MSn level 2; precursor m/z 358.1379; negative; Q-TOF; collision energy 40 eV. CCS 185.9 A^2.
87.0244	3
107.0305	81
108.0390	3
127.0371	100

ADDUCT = [M-H]-
NEUTRAL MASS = 359.1445
FORMULA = C19H19F2N3O2
PRECURSOR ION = C19H18F2N3O2-
FRAGMENTS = 127.0371 C7H5F2-, 107.0305 C7H4F-, 87.0244 C7H3-
RDBE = 11
SMILES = n1ccc(C2C(CNC(=O)c3cc(C)c(F)cc3F)CC(=O)N2C)cc1
